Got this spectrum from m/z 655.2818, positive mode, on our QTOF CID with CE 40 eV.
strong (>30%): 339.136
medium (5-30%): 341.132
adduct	[2M+Na]+
neutral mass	316.1457
formula	C14H24N2O4S
precursor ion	C28H48N4NaO8S2+
